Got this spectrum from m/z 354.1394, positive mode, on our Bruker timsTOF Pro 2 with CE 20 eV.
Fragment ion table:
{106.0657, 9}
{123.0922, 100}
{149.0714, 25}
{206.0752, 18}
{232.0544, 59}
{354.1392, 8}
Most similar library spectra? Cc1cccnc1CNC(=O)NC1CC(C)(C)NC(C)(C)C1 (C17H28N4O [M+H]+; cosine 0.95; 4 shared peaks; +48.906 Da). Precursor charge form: [M+H]+. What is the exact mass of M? 353.1310. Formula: C18H19N5OS. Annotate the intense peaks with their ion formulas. 232.0544 C11H10N3OS+, 206.0752 C10H12N3S+, 149.0714 C8H9N2O+, 123.0922 C7H11N2+, 106.0657 C7H8N+. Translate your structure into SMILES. c1ccc(-n2ncc(SC)c2NC(=O)NCc2cccc(C)n2)cc1.
